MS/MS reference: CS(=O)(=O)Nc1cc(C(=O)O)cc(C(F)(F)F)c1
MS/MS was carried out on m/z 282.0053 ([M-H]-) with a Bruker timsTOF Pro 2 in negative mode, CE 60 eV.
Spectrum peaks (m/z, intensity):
strong (>30%): 99.012 118.009 120.025 138.015 158.022 160.038
medium (5-30%): 78.986 90.035 98.003 100.019 119.017 132.019 139.023
weak (<5%): 74.005 87.011 140.031 148.014
